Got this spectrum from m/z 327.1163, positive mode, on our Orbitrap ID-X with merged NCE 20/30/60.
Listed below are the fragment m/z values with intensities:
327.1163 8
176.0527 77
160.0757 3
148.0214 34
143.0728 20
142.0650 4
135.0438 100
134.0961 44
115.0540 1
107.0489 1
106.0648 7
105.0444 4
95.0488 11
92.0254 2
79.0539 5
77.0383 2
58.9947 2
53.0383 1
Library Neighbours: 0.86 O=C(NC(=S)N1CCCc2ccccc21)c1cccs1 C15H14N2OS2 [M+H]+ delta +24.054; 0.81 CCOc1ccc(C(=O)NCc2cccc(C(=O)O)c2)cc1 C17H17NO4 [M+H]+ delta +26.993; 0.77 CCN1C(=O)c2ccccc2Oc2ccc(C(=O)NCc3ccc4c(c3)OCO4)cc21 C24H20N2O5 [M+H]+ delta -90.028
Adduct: [M+H]+
Candidate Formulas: C18H18N2O2S (+0.4 ppm), C16H12F2N6 (-0.4 ppm), C8H16F2N8O2S (+1.6 ppm), C13H21F3N2S2 (-2.5 ppm); 31 CHNOPSFCl formulas within 5 ppm
Formula: C18H18N2O2S
Fragments: 176.0527 C10H10NS+, 135.0438 C8H7O2+, 134.0961 C9H12N+
Groups: amide, methoxy, aniline nitrogen, benzene ring
Smiles: COc1ccccc1C(=O)NC(=S)N1CCCc2ccccc21
